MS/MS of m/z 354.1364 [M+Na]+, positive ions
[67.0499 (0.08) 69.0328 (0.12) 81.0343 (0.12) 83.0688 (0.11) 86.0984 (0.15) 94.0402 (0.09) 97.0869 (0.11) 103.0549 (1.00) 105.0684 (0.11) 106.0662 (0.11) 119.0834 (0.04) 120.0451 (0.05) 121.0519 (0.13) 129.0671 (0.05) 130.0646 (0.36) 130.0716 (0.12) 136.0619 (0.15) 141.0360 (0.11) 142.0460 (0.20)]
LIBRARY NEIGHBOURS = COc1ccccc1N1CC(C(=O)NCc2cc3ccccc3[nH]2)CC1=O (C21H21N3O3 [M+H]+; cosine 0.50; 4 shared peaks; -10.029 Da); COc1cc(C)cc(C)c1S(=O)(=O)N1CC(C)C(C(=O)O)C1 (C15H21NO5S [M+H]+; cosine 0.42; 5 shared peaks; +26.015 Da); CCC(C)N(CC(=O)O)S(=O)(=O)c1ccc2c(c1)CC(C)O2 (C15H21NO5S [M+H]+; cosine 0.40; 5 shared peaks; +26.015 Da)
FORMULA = C16H21N5OS
FRAGMENTS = 141.0360 C7H9OS+; 103.0549 C8H7+; 86.0984 C5H12N+; 81.0343 C5H5O+; 69.0328 C4H5O+
GROUPS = lactam, thioether, benzene ring
SMILES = C1CCCC(SCc2nnnn2-c2c(C)cccc2C)C(=O)N1
INSTRUMENT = Bruker timsTOF Pro 2
COLLISION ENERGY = 60 eV
CCS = 184.5
